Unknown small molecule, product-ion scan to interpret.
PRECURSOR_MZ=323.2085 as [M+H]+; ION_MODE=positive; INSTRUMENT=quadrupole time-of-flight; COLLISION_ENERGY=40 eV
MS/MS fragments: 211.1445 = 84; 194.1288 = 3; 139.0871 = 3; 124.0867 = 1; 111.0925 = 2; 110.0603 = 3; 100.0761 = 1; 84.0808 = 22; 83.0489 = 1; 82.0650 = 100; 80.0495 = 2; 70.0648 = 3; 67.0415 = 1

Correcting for [M+H]+, the parent compound comes out at 323.2085 - 1.0073 = 322.2012 Da.
How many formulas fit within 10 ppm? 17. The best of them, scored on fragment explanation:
C9H26N10OS +0.1 ppm, 99%
C16H26N4O3 +2.3 ppm, 100%
C10H27N8O2P +5.5 ppm, 99%
C9H23FN10O2 +7.1 ppm, 100%
C11H24F2N8O -9.0 ppm, 99%
Rather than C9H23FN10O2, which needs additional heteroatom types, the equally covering C16H26N4O3 is selected (+2.3 ppm, RDBE 6).
Working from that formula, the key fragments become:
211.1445 C11H19N2O2+, loss of C5H8N2O
110.0603 C6H8NO+, loss of C10H19N3O2
84.0808 C5H10N+, loss of C11H17N3O3
82.0650 C5H8N+, loss of C11H19N3O3
Compound: O=C(CN1CCCC1c1noc(C(C)C)n1)NCC1CCOC1; Formula: C16H26N4O3
